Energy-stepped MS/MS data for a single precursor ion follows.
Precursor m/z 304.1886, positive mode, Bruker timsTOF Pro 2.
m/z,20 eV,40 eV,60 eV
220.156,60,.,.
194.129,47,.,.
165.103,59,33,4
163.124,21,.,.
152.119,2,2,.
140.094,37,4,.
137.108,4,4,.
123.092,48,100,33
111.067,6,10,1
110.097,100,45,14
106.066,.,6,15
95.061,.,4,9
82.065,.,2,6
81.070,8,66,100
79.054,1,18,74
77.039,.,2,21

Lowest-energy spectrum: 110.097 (C7H12N+) on top. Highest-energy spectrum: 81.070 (C6H9+) on top.
Question: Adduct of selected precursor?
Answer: [M+H]+
Question: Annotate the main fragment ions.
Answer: 220.156 C11H18N5+, 194.129 C10H16N3O+, 165.103 C9H13N2O+, 140.094 C5H10N5+, 123.092 C7H11N2+, 111.067 C4H7N4+, 110.097 C7H12N+, 81.070 C6H9+
Question: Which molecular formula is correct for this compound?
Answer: C14H21N7O
Question: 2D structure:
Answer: Cc1nc(C2(NCc3nnnn3C3CC3)CCCCC2)no1
